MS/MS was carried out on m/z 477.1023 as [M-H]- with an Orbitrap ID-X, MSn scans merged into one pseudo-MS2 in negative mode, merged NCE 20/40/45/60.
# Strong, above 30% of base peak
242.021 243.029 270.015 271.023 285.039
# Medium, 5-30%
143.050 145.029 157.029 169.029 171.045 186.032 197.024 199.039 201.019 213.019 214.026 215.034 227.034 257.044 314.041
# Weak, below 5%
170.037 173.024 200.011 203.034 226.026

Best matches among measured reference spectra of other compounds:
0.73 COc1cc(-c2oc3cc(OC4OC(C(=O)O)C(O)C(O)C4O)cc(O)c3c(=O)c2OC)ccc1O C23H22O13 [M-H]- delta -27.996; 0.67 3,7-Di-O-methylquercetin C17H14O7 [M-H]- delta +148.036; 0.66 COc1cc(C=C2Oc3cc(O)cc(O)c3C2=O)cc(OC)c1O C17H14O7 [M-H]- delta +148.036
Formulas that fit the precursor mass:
C18H21ClF6N2O4 (+0.4 ppm), C16H18ClF3N8O4 (+0.9 ppm), C14H23ClN10O3S2 (+2.3 ppm), C23H21ClF2N2O5 (-2.4 ppm), C22H22O12 (-3.2 ppm); 218 CHNOPSFCl formulas within 5 ppm
Neutral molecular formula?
C22H22O12
What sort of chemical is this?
Phenylpropanoids and polyketides > Flavonoids > Flavonoid glycosides
Classification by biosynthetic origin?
Shikimates and Phenylpropanoids > Flavonoids > Flavonols
Putative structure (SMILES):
COc1cc(-c2oc3cc(O)cc(O)c3c(=O)c2OC2OC(CO)C(O)C(O)C2O)ccc1O
What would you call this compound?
Isorhamnetin 3-galactoside
What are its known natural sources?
Ginkgo biloba, Brassica rapa, Anthyllis onobrychoides, Warburgia stuhlmannii, among others
